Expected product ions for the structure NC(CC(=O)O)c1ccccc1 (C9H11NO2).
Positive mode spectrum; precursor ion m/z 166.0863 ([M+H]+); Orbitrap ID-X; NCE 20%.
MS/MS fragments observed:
s, above 30% of base peak: 107.0488 | m, 5-30%: 131.0489 [C9H7O+] 149.0595 [C9H9O2+] | w, below 5%: 79.0539 [C6H7+]
